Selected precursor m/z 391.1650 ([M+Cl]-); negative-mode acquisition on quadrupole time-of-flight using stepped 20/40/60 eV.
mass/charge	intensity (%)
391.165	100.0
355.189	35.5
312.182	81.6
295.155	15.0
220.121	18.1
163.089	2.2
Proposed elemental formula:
C18H24N6O2
Proposed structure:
CCc1nc2n(n1)CCCC2NC(=O)C(Cc1ccccc1)NC(N)=O
Substance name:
2-(carbamoylamino)-N-{2-ethyl-5H,6H,7H,8H-[1,2,4]triazolo[1,5-a]pyridin-8-yl}-3-phenylpropanamide
